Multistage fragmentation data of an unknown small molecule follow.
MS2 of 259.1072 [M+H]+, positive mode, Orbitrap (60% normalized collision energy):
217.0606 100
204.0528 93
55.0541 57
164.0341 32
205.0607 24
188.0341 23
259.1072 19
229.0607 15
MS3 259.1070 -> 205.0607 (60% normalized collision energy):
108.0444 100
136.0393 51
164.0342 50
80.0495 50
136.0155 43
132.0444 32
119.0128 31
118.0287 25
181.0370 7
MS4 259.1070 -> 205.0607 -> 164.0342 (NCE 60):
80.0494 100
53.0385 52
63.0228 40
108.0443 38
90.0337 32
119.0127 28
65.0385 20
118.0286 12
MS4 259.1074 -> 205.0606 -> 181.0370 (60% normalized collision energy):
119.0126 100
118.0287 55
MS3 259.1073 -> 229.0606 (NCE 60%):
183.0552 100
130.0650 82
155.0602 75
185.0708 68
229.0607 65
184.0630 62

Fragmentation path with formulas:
C14H15N2O3+ -(C4H6)-> C10H9N2O3+ -(C2H3N)-> C8H6NO3+
C14H15N2O3+ -(C2H6)-> C12H9N2O3+
Question: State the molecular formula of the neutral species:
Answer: C14H14N2O3
Question: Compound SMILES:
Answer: O=C(O)c1ccc2c(=O)n3c(nc2c1)CCCCC3
